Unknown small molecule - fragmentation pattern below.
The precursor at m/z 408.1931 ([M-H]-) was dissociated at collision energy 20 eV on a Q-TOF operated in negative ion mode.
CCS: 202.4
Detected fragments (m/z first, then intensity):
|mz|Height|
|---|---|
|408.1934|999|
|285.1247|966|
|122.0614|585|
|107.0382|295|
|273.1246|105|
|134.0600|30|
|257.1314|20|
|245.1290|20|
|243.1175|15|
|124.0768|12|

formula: C23H27N3O4
smiles: COc1ccccc1NC(=O)CN1CCCCC1C(=O)Nc1ccc2c(c1)CCO2
